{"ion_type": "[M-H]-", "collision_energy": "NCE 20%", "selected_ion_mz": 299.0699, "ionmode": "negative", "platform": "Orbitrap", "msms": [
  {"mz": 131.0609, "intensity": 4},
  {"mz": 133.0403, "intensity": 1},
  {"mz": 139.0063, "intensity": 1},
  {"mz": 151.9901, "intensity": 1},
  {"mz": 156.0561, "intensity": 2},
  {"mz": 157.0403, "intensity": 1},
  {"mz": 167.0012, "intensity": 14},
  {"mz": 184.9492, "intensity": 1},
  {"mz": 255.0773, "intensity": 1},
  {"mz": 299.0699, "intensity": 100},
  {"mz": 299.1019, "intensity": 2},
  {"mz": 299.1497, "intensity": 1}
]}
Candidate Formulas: C13H9FN6O2 (+0.2 ppm), C15H13ClN4O (-2.0 ppm), C12H16N2O5S (-2.7 ppm), C12H13F5O3 (-4.4 ppm); 30 CHNOPSFCl formulas within 5 ppm
Formula: C15H13ClN4O
Fragments: 167.0012 C7H4ClN2O-, 131.0609 C8H7N2-
Rdbe: 11
Smiles: O=C(Cc1c[nH]c2ncccc12)NCc1cc(Cl)ccn1
